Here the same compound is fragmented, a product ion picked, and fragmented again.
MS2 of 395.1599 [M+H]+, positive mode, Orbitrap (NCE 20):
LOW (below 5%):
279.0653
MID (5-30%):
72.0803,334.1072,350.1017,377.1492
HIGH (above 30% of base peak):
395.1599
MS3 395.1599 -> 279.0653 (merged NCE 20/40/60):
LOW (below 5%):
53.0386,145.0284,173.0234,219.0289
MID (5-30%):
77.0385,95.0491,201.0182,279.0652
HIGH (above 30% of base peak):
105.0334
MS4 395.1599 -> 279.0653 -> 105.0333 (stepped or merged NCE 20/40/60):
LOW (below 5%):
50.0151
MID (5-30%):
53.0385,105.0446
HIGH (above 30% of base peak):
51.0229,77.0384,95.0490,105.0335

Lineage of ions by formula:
C22H23N2O5+ -(C5H12N2O)-> C17H11O4+ -(C10H6O3)-> C7H5O+
Formula	C22H22N2O5
Smiles	CN(C)CCN1C(=O)C(=O)C(=C(O)c2ccccc2)C1c1ccc2c(c1)OCO2
